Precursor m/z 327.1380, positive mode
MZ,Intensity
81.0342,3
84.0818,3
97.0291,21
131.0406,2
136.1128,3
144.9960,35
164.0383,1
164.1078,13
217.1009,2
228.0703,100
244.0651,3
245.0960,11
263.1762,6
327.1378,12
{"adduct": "[M+H]+", "neutral_mass": "326.1300", "formula": "C15H22N2O4S", "diagnostic_ions": "84.0818 = tetrahydropyridinium (piperidine type)", "groups": "amide, sulfonamide, piperidine, pyrrolidine, furan", "smiles": "Cc1ccc(S(=O)(=O)N2CCCCC2C(=O)N2CCCC2)o1", "instrument": "Bruker timsTOF Pro 2", "collision_energy": "20/40/60 eV combined", "ccs": "168.7"}
